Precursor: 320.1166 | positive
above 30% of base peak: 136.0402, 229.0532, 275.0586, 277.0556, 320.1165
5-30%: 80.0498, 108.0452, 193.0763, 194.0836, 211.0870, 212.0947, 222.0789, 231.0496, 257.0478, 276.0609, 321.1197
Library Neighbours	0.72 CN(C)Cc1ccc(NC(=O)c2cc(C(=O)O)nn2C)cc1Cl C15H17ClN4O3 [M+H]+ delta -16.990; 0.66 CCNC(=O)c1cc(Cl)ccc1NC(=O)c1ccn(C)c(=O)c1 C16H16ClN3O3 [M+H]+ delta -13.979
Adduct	[M+H]+
Formula	C16H18ClN3O2
Fragments	275.0586 C14H12ClN2O2+; 229.0532 C13H10ClN2+; 136.0402 C7H6NO2+
Smiles	Cc1ccc(C(=O)Nc2ccc(Cl)c(CN(C)C)c2)c(=O)[nH]1
Instrument	Bruker timsTOF Pro 2
Collision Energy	stepped 20/40/60 eV
Ccs	178.7
